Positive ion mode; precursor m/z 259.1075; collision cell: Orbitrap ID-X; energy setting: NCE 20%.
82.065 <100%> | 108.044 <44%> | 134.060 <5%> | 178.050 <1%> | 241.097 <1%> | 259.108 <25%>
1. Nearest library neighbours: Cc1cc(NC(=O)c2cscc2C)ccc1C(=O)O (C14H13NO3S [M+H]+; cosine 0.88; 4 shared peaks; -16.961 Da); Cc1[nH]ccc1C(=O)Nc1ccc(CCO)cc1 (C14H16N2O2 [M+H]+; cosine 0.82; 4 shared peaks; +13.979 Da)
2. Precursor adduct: [M+H]+
3. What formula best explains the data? C14H14N2O3
4. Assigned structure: Cc1cc(NC(=O)c2cccn2C)ccc1C(=O)O
